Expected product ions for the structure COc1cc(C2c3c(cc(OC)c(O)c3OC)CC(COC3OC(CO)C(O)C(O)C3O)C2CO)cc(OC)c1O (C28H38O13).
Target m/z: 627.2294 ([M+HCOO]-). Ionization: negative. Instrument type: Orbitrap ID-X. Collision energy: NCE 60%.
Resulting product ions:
{59.0135, 100%}; {71.0135, 44%}; {85.0292, 16%}; {89.0240, 15%}; {101.0241, 22%}; {123.0085, 18%}; {138.0320, 53%}; {153.0554, 26%}; {187.0399, 11%}; {358.1040, 18%}; {359.1114, 34%}; {373.1271, 26%}
